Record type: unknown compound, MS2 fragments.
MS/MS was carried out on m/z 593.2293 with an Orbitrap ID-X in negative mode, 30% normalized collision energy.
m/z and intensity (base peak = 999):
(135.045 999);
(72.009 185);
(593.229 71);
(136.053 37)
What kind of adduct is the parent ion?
[M-H]-
Proposed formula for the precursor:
C35H33N2O7-
For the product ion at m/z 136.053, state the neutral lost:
C27H25N2O5
Empirical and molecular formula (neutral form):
C35H34N2O7
Anyone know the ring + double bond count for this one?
20
Chemical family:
Carboxylic acids and derivatives / Amino acids, peptides, and analogues
Tentative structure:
Cc1cc(CNC(CO)C(=O)O)c(OCc2cccc(C#N)c2)cc1OCc1cccc(-c2ccc3c(c2)OCCO3)c1C
